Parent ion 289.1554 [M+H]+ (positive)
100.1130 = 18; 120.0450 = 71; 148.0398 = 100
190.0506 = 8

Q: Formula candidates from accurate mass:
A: C16H20N2O3 (+2.5 ppm), C15H25ClO3 (-3.8 ppm), C10H21N6O2P (+6.1 ppm), C16H20F4 (-6.9 ppm), C16H23ClF2 (+8.6 ppm); 20 CHNOPSFCl formulas within 10 ppm
Q: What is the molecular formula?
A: C16H20N2O3
Q: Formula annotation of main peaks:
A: 148.0398 C8H6NO2+, 120.0450 C7H6NO+, 100.1130 C6H14N+
Q: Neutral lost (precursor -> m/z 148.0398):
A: C8H15NO
Q: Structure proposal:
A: O=C1Nc2ccccc2OC1CC(=O)N1CCCCCC1
Q: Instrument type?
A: Bruker timsTOF Pro 2
Q: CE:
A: 40 eV
Q: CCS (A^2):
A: 167.0
